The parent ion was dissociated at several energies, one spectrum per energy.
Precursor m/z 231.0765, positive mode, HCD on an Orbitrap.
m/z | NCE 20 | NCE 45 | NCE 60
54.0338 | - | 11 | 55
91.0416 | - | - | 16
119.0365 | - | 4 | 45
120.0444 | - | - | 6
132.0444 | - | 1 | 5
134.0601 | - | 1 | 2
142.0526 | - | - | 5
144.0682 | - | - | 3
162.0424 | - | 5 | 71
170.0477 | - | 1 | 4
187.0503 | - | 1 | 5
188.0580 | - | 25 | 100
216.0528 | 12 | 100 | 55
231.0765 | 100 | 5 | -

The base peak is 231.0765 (C12H11N2O3+) when the collision energy is low and 188.0580 (C10H8N2O2+) when it is high.
{"adduct": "[M+H]+", "fragments": "216.0528 C11H8N2O3+, 188.0580 C10H8N2O2+", "formula": "C12H10N2O3", "smiles": "COc1ccccc1-c1ncc(C(=O)O)cn1"}
